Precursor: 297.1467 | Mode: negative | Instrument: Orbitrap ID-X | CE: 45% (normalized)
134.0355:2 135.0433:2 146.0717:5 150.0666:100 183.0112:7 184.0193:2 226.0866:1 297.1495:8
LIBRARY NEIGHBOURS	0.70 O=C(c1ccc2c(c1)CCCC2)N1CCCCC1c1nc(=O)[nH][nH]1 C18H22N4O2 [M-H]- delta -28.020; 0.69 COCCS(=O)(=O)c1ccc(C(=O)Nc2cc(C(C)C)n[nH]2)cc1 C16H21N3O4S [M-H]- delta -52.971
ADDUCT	[M-H]-
CANDIDATE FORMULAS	C15H18N6O (-0.8 ppm), C14H28ClFOS (+2.1 ppm), C12H27FN2OS2 (-3.0 ppm); 15 CHNOPSFCl formulas within 5 ppm
FORMULA	C15H18N6O
FRAGMENTS	150.0666 C7H8N3O-, 146.0717 C8H8N3-
SMILES	c1(C)nn(C)c2ncc(C(=O)Nc3cc(C(C)C)[nH]n3)cc12
